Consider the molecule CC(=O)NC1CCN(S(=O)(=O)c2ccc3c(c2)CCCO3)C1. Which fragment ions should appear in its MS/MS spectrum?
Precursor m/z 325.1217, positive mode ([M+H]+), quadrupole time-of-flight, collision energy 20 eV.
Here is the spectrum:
high [> 30 %]: 197.027 [C9H9O3S+]	283.112 [C13H19N2O3S+]	325.123 [C15H21N2O4S+]
mid [5–30 %]: 111.092 [C6H11N2+]	149.038
low [≤ 5 %]: 70.066 [C4H8N+]	127.086 [C6H11N2O+]	133.065 [C9H9O+]	191.050	266.085 [C13H16NO3S+]
